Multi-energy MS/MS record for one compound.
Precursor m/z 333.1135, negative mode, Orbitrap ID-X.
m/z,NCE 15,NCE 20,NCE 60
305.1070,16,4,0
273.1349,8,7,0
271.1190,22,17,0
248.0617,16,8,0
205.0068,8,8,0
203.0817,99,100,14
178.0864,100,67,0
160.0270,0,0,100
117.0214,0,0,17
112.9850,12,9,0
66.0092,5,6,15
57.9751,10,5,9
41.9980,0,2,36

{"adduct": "[M-H]-", "formula": "C14H18N6O2S", "smiles": "CCCOc1ccc(C(=O)NC(=S)Nc2nnn(CC)n2)cc1", "name": "N-[(2-ethyl-2H-tetrazol-5-yl)carbamothioyl]-4-propoxybenzamide"}
